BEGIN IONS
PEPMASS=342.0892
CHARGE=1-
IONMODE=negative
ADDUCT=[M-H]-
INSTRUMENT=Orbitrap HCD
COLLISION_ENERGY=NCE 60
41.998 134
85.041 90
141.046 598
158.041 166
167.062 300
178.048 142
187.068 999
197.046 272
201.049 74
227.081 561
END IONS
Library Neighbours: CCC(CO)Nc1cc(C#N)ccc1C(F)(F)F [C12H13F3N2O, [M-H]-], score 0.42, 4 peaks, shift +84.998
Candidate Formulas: C15H16F3N3OS (-0.4 ppm), C7H18ClF4N7S (-1.2 ppm), C18H18NO4P (-2.5 ppm), C17H17ClF3NO (+4.1 ppm); 44 CHNOPSFCl formulas within 5 ppm
Formula: C15H16F3N3OS
Fragments: 227.081 C11H10F3N2-; 197.046 C10H6F3N-; 187.068 C11H8FN2-; 178.048 C10H6F2N-; 167.062 C11H7N2-; 158.041 C10H5FN-; 85.041 C3H5N2O-; 41.998 CNO-
Rdbe: 8
Groups: amide; secondary amine; thioether; benzene ring; indole; trifluoromethyl
Smiles: c1cccc2[nH]c(C(F)(F)F)c(CCNC(=O)C3CSCN3)c12
